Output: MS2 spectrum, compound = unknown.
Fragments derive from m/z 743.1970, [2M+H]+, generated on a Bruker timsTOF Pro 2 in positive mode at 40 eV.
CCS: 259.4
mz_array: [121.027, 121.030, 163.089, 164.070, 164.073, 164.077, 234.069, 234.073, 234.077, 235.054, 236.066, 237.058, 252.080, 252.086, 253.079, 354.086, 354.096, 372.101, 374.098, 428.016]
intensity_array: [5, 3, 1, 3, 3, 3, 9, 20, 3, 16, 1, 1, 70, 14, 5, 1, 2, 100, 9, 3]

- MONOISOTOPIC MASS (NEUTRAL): 371.0940
- Calculated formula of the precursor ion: C36H35N6O8S2+
- Formula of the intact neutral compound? C18H17N3O4S
- rdbe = 12
- Does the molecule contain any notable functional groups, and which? amide, phenol, benzene ring, thiophene
- Please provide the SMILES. Cc1oc(-c2cccs2)nc1C(=O)NCCNC(=O)c1ccc(O)cc1
- What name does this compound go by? 4-hydroxy-N-(2-{[5-methyl-2-(thiophen-2-yl)-1,3-oxazol-4-yl]formamido}ethyl)benzamide
